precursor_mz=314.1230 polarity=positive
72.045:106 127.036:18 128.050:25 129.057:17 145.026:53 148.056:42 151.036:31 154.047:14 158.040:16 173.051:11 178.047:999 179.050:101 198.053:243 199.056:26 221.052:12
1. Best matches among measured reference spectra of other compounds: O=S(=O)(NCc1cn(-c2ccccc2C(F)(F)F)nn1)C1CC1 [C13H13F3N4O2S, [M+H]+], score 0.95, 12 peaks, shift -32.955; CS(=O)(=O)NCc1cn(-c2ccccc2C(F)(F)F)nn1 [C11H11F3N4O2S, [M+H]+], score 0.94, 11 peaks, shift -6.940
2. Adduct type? [M+H]+
3. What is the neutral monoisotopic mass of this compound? 313.1150
4. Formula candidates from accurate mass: C13H14F3N5O (+2.2 ppm), C7H16F5N5O3 (-5.1 ppm), C9H21Cl2N7O (-8.8 ppm); 36 CHNOPSFCl formulas within 10 ppm
5. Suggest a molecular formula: C13H14F3N5O
6. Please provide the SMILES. c1(CNC(=O)N(C)C)cn(-c2ccccc2C(F)(F)F)nn1
7. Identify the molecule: 3,3-dimethyl-1-({1-[2-(trifluoromethyl)phenyl]-1H-1,2,3-triazol-4-yl}methyl)urea
8. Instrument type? Bruker timsTOF Pro 2
9. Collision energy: 40 eV
10. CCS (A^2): 166.2
